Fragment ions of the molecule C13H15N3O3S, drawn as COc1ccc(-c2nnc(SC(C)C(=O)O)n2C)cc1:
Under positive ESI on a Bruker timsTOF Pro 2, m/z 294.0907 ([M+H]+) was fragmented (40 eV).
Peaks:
strong (>30%): 148.076 220.055 222.070
medium (5-30%): 133.053 134.060 135.045 163.087 207.046
CCS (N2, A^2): 165.0
